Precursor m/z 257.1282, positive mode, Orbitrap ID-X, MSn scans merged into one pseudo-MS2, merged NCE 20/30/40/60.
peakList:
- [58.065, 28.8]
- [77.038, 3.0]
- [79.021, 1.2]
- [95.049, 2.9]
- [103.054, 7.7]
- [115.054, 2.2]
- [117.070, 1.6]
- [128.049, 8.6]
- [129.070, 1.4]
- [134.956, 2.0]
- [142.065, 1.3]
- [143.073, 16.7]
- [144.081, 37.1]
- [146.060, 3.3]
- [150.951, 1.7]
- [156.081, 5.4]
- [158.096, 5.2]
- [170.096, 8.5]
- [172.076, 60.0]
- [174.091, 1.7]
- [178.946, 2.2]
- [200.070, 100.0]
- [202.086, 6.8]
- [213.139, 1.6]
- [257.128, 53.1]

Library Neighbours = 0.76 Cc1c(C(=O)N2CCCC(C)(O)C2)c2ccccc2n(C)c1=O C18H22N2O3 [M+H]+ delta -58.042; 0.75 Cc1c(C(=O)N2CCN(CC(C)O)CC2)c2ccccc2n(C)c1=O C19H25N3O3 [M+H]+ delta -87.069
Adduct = [M+H]+
Formula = C15H16N2O2
Smiles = CCN1CCc2nc3ccccc3c(C(=O)O)c2C1
